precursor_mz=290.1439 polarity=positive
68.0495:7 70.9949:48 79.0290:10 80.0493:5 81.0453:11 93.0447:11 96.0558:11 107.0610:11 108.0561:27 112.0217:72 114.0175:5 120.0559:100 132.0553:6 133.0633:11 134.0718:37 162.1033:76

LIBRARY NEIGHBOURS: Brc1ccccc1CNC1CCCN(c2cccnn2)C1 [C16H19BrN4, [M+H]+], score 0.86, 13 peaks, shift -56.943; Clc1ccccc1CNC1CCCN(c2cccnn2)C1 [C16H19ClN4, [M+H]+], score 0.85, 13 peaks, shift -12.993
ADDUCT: [M+H]+
NEUTRAL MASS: 289.1361
FORMULA: C14H19N5S
FRAGMENTS: 162.1033 C9H12N3+, 134.0718 C7H8N3+, 133.0633 C7H7N3+, 120.0559 C6H6N3+, 112.0217 C5H6NS+, 108.0561 C5H6N3+, 93.0447 C5H5N2+, 81.0453 C4H5N2+
SMILES: Cc1ncc(CNCC2CCCN2c2cccnn2)s1
INSTRUMENT: Bruker timsTOF Pro 2
COLLISION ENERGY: 60 eV
CCS: 164.2
